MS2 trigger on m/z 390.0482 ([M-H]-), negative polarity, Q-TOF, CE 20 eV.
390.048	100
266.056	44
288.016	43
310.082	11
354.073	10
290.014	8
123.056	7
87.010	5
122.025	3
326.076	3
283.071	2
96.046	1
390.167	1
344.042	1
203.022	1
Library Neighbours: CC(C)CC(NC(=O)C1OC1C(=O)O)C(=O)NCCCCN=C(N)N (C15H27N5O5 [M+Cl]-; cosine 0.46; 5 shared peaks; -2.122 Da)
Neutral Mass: 391.0547
Formula: C15H13ClF3N3O4
Neutral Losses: ClH (hydrogen chloride) to 354.073
Rdbe: 9
Groups: carboxylic acid, alcohol, benzene ring, trifluoromethyl, aryl chloride
Smiles: CC(O)(CNc1cnn(-c2cccc(C(F)(F)F)c2)c(=O)c1Cl)C(=O)O
